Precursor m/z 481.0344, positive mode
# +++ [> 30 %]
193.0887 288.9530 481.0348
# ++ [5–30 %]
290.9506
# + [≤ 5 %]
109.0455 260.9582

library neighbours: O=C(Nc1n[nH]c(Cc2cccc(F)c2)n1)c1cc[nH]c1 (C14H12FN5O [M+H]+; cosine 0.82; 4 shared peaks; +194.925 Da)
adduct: [M+H]+
formula: C19H18BrFN4O3S
fragments: 288.9530 C10H10BrO3S+; 260.9582 C9H10BrO2S+; 193.0887 C9H10FN4+
smiles: O=C(CCCS(=O)(=O)c1cccc(Br)c1)Nc1ncn(Cc2cccc(F)c2)n1
instrument: Bruker timsTOF Pro 2
collision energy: 20 eV
ccs: 206.9
